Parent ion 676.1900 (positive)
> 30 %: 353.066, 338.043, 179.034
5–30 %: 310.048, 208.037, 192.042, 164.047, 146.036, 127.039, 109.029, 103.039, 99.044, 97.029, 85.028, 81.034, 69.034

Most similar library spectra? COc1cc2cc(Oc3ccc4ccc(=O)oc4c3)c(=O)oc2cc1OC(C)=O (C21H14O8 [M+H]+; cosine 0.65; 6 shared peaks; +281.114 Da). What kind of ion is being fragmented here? [M+NH4]+. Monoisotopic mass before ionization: 658.1534. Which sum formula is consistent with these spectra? C31H30O16. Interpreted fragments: 353.066 C19H13O7+; 192.042 C10H8O4+; 179.034 C9H7O4+; 127.039 C6H7O3+; 109.029 C6H5O2+; 99.044 C5H7O2+; 97.029 C5H5O2+; 85.028 C4H5O2+. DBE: 17. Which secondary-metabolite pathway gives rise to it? Shikimates and Phenylpropanoids; Coumarins. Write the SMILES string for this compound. c1(=O)ccc2ccc(Oc3cc4cc(OC)c(OC5OC(COC(=O)CC(C)(O)CC(=O)O)C(O)C(O)C5O)cc4oc3=O)cc2o1. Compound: HY-N8128. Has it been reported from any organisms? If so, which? Wikstroemia retusa, Wikstroemia canescens, Ruta corsica, Ruta chalepensis. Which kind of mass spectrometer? Orbitrap ID-X. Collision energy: NCE 60.
